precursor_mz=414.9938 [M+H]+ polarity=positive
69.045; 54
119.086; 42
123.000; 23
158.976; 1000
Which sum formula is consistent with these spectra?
C18H14Cl4N2O
Which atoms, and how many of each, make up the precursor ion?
C18H15Cl4N2O+
Assign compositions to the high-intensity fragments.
158.976 C7H5Cl2+; 69.045 C3H5N2+
Superclass/class:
Benzene and substituted derivatives / Benzylethers
Output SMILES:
Clc1ccc(C(Cn2ccnc2)OCc2c(Cl)cccc2Cl)c(Cl)c1
What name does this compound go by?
Isoconazole
Instrument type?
Orbitrap ID-X
Energy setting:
NCE 60%
